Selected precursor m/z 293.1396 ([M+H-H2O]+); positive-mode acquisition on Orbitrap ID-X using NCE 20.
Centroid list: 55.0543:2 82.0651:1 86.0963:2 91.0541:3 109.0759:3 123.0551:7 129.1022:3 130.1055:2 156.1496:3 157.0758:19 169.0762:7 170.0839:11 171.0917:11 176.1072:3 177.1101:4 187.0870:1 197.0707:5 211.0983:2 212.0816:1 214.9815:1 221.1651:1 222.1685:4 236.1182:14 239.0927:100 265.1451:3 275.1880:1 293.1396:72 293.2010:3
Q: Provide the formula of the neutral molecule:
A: C17H18N4O2
Q: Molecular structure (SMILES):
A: OC(c1ccccc1)c1cnn(Cc2nc(CC3CC3)no2)c1
